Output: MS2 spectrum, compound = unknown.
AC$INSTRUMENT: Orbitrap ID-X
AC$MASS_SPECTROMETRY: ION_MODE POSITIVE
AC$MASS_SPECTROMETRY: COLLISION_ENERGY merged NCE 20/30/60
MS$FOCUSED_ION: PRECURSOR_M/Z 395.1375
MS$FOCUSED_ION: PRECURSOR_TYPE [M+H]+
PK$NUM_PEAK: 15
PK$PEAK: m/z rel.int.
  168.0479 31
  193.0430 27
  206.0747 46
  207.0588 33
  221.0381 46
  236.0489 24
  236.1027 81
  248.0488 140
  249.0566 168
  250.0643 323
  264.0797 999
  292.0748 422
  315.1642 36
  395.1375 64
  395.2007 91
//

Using [M+H]+, the arithmetic 395.1375 - 1.0073 gives 394.1302 Da for M.
A 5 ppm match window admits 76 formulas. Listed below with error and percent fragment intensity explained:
C11H23N8O4PS +0.4 ppm, 93%
C14H20F2N4O7 +0.6 ppm, 93%
C16H24ClFN2O6 -1.2 ppm, 95%
C17H22N4O5S -2.2 ppm, 100%
The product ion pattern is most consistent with C17H22N4O5S (mass error -2.2 ppm, RDBE 9).
Which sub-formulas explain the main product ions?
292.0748 C13H14N3O3S+, loss of C4H9NO2
264.0797 C12H14N3O2S+, loss of C5H9NO3
250.0643 C11H12N3O2S+, loss of C6H11NO3
248.0488 C11H10N3O2S+, loss of C6H13NO3
221.0381 C10H9N2O2S+, loss of C7H14N2O3
206.0747 C10H12N3S+, loss of C7H11NO5
Fragment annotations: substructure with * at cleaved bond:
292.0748 *C(=O)CSc1c(CC)cnc2c1c(=O)n(C)c(=O)n2C
264.0797 *CSc1c(CC)cnc2c1c(=O)n(C)c(=O)n2C
250.0643 *Sc1c(CC)cnc2c1c(=O)n(C)c(=O)n2C
248.0488 *Sc1c(CC)cnc2c1c(=O)n(C)c(=O)n2C
Result: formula C17H22N4O5S, SMILES C(C)OC(=O)CNC(=O)CSc1c(CC)cnc2c1c(=O)n(C)c(=O)n2C
